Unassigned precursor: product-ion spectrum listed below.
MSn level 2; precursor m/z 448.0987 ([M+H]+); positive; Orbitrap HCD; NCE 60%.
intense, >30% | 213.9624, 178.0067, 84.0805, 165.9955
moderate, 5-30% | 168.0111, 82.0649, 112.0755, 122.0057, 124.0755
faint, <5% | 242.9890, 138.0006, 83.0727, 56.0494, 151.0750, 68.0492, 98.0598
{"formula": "C20H21N3O5S2", "smiles": "c1(OC)cccc(NC(=O)C2CCN(S(=O)(=O)c3ccc4[nH]c(=O)sc4c3)CC2)c1"}
